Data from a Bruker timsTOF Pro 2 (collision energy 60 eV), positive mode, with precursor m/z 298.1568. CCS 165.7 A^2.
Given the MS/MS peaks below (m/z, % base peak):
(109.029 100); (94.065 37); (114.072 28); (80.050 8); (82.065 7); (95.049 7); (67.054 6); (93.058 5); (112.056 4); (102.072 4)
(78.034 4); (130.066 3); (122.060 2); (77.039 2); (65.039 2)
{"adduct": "[M+H]+", "neutral_mass": "297.1489", "precursor_ion": "C14H21FN3O3+", "formula": "C14H20FN3O3", "rdbe": "6", "smiles": "Cc1ccc(C(=O)N(C)CC2CC(F)CN2CC(N)=O)o1"}
